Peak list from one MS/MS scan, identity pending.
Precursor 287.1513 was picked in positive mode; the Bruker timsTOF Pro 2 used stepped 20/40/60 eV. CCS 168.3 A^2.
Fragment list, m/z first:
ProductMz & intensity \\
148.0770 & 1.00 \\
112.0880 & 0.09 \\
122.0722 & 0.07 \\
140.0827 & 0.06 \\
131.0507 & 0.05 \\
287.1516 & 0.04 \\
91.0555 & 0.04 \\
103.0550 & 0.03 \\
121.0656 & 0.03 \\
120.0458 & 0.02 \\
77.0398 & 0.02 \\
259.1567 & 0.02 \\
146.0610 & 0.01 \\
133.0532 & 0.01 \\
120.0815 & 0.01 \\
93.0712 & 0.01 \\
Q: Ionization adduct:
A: [M+H]+
Q: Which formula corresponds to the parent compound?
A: C15H18N4O2
Q: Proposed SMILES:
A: Cc1cc(NC(=O)C2NCCOc3ccccc32)nn1C
